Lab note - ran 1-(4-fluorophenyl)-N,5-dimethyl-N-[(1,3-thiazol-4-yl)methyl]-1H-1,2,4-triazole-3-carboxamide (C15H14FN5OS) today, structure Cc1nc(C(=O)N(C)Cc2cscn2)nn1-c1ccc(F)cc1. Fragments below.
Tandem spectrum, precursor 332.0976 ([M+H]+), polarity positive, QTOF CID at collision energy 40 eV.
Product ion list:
idx	m/z	rel. int.
1	70.9960	10
2	98.0065	100
3	135.0360	8
4	204.0576	65
5	217.0894	16
6	222.0686	5
7	235.1000	21
